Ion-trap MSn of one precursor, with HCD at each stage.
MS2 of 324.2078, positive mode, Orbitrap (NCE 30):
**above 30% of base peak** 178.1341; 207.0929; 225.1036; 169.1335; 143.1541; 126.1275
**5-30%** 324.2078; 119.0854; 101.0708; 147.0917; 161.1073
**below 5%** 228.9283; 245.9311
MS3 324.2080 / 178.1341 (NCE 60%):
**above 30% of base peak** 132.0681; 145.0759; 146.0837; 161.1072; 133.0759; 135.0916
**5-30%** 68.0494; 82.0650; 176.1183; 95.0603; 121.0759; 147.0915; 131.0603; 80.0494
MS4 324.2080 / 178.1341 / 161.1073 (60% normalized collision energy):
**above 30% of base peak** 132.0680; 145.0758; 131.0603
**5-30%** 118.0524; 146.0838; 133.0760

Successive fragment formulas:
C17H27FN3O2+, minus C7H11FO2 gives C10H16N3+, minus H3N gives C10H13N2+
adduct	[M+H]+
formula	C17H26FN3O2
smiles	CN(CCNC(=O)NCC(O)c1cccc(F)c1)C1CCCC1
